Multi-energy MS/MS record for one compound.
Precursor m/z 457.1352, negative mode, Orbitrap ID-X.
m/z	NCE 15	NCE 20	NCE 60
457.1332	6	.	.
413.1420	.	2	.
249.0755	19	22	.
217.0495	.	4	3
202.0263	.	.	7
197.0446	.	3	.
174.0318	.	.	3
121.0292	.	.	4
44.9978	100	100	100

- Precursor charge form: [M+HCOO]-
- Main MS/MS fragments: 249.0755 C13H13O5-; 44.9978 CHO2-
- Which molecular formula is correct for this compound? C19H24O10
- Chemical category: Organic oxygen compounds > Organooxygen compounds > Carbohydrates and carbohydrate conjugates
- Canonical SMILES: COC(=O)CCc1cc2ccoc2c(OC)c1OC1OC(CO)C(O)C(O)C1O
- What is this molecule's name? Cnidioside B methyl ester
